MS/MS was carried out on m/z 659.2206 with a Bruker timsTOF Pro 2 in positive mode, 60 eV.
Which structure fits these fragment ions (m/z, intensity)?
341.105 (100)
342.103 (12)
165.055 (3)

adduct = [2M+Na]+
formula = C15H18N4O2S
